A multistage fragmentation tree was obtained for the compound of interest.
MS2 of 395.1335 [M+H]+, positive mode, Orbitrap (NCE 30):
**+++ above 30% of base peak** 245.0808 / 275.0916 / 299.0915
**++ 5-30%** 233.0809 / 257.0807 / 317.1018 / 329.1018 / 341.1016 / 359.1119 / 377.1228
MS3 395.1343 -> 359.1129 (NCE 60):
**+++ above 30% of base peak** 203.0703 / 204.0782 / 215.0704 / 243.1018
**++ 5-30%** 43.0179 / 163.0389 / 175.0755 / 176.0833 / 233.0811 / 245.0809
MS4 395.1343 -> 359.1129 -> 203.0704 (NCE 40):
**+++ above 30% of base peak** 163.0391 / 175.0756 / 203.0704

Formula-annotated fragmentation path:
C19H23O9+ -(H4O2)-> C19H19O7+ -(C7H8O4)-> C12H11O3+
formula	C19H22O9
class	Carbohydrates and carbohydrate conjugates
np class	Polyketides / Chromanes
smiles	c1(C2OC(CO)C(O)C(O)C2O)c(O)cc(C)c2c(=O)cc(CC(C)=O)oc12
name	Aloeresin B
